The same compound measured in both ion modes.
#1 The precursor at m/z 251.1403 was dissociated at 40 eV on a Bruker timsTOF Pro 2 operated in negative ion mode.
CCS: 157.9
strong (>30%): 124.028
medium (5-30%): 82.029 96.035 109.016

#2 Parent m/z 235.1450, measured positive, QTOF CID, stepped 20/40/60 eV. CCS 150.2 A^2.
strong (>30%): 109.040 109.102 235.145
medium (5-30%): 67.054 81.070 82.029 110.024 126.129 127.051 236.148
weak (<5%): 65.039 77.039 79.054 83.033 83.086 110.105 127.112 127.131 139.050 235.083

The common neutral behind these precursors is 252.1476 from 251.1403 as [M-H]-; 252.1483 from 235.1450 as [M+H-H2O]+.
Q: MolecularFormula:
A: C13H20N2O3
Q: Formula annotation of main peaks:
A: from the [M+H-H2O]+ precursor, 126.129 C8H16N+, 110.024 C5H4NO2+, 109.102 C8H13+, 109.040 C5H5N2O+, 82.029 C4H4NO+
Q: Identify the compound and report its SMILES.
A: C(=O)(Cc1ccon1)NC1CCCCCC1CO
